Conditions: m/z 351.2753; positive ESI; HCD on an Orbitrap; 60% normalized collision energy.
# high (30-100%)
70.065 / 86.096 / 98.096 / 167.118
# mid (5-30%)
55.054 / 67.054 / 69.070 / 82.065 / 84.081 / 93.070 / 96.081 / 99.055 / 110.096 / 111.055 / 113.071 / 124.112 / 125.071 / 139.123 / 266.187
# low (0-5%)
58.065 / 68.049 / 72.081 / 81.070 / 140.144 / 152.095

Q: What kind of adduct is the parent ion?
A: [M+H]+
Q: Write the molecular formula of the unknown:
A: C19H34N4O2
Q: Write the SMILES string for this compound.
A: CN1C2CCC1CN(C(=O)C(=O)NCC(C)(C)N1CCCCC1)CC2
